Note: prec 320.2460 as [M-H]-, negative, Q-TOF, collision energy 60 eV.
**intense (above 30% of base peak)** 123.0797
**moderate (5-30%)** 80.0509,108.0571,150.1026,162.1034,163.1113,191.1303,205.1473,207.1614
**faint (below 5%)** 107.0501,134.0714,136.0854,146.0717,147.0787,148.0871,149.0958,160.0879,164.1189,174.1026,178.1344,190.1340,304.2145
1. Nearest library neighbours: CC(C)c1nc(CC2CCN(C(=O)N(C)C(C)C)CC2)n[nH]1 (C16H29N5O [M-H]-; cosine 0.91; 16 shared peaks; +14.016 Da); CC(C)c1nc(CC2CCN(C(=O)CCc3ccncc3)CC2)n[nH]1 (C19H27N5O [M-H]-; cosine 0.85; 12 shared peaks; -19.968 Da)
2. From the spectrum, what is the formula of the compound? C17H31N5O
3. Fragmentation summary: 207.1614 C11H19N4-; 162.1034 C9H12N3-; 108.0571 C5H6N3-
4. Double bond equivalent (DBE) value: 5
5. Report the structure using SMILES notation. CCN(C(=O)N1CCC(Cc2n[nH]c(C(C)C)n2)CC1)C(C)C
